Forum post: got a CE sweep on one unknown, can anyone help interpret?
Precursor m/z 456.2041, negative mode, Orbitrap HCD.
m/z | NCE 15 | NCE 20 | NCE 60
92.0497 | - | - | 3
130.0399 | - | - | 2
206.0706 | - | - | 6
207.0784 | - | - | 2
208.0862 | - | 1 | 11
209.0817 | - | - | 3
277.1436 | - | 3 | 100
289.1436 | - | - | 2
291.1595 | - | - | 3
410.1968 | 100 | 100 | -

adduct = [M+HCOO]-
fragments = 410.1968 C25H24N5O-
formula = C25H25N5O
name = N-PHENYL-2-[7-PHENYL-4-(PIPERIDIN-1-YL)-5H-PYRROLO[3,2-D]PYRIMIDIN-5-YL]ACETAMIDE
smiles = O=C(Cn1cc(-c2ccccc2)c2ncnc(N3CCCCC3)c21)Nc1ccccc1
